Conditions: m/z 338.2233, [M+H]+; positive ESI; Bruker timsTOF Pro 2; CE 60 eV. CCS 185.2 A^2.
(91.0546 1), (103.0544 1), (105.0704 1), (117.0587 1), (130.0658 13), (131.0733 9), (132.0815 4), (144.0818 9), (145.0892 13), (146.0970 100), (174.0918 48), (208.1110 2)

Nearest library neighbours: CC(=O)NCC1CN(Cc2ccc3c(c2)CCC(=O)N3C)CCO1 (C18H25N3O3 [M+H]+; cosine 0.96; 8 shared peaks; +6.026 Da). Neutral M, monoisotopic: 337.2154. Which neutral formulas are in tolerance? C18H28FN3O2 (-1.6 ppm), C21H27N3O (+1.8 ppm), C20H32ClNO (-3.6 ppm), C10H27N9O4 (-7.6 ppm); 17 CHNOPSFCl formulas within 10 ppm. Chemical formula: C21H27N3O. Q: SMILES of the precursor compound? CN1C(=O)CCc2cc(CNCC(c3ccccc3)N(C)C)ccc21.
